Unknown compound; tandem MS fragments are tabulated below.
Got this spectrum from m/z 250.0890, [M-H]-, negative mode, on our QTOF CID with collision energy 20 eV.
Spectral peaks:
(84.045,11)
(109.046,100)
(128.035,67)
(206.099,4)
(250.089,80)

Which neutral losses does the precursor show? CO2 (carbon dioxide) to 206.099. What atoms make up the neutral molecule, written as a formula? C13H14FNO3. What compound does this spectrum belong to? 2-{[2-(3-fluorophenyl)ethyl]carbamoyl}cyclopropane-1-carboxylic acid. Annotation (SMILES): O=C(O)C1CC1C(=O)NCCc1cccc(F)c1.
